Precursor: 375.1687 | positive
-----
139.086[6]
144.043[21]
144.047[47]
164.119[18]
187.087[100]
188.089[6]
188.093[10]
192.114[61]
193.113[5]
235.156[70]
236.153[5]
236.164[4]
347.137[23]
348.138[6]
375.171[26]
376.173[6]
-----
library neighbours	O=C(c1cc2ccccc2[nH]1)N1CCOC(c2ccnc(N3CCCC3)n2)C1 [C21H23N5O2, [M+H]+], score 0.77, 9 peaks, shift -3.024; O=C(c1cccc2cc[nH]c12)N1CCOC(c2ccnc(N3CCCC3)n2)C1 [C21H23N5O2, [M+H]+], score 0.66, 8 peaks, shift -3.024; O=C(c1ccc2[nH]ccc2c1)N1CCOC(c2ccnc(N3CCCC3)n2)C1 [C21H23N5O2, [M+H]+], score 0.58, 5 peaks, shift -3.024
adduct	[M+Na]+
neutral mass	352.1787
formula	C21H24N2O3
groups	amide; methoxy; benzene ring
smiles	COc1ccccc1CC(=O)NCc1cccc(NC(=O)C2CCC2)c1
name	N-(3-{[2-(2-methoxyphenyl)acetamido]methyl}phenyl)cyclobutanecarboxamide
instrument	Bruker timsTOF Pro 2
collision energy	40 eV
ccs	184.8
